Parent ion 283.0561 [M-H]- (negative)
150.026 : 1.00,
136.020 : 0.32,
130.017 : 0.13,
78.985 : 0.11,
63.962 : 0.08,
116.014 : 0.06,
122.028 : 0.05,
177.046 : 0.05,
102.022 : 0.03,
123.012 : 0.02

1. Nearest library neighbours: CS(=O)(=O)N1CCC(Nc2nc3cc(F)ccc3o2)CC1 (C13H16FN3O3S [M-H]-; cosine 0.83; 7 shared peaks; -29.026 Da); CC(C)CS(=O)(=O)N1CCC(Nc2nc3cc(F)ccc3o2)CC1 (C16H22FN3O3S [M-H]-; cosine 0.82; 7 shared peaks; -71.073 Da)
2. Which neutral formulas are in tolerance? C12H13FN2O3S (+1.0 ppm), C10H15F3N2S2 (+1.8 ppm), C14H14ClFO3 (+6.4 ppm); 47 CHNOPSFCl formulas within 10 ppm
3. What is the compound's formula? C12H13FN2O3S
4. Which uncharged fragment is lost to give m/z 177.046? C3H6O2S
5. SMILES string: CC1CS(=O)(=O)CC1Nc1nc2ccc(F)cc2o1
6. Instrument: Bruker timsTOF Pro 2
7. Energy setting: 60 eV
8. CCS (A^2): 172.2
